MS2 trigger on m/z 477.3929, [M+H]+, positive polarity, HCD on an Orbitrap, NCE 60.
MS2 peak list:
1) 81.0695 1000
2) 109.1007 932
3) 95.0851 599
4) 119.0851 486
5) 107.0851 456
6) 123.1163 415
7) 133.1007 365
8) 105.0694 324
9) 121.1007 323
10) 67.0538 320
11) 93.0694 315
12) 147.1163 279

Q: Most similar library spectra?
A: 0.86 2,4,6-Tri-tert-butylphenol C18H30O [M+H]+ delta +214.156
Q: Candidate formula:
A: C30H52O4
Q: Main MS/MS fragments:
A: 133.1007 C10H13+, 123.1163 C9H15+, 119.0851 C9H11+, 109.1007 C8H13+, 107.0851 C8H11+, 105.0694 C8H9+, 95.0851 C7H11+, 81.0695 C6H9+
Q: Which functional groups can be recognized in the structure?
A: alcohol, steroid-type tetracycle
Q: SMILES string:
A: CC1(C)CCCC(C)(C2CCC3(C)C2C(O)CC2C4(C)CCC(O)C(C)(C)C4C(O)CC23C)O1
Q: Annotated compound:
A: Panaxatriol
